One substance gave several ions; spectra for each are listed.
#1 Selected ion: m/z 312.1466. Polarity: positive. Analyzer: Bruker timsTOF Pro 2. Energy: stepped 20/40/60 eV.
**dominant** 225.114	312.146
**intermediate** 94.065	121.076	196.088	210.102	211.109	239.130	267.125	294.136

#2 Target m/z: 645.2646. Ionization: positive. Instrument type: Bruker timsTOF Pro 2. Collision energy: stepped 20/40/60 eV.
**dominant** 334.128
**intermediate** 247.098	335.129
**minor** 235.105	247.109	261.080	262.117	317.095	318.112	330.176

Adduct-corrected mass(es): 311.1393 from 312.1466 as [M+H]+, 311.1377 from 645.2646 as [2M+Na]+.
Question: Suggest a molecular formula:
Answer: C16H17N5O2
Question: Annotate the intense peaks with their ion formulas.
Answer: from the [2M+Na]+ precursor, 334.128 C16H17N5NaO2+; 247.098 C15H11N4+
Question: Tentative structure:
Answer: NC(=O)C1(O)CN(c2nc(-c3ccccn3)nc3c2CCC3)C1
Question: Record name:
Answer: 3-hydroxy-1-[2-(pyridin-2-yl)-5H,6H,7H-cyclopenta[d]pyrimidin-4-yl]azetidine-3-carboxamide
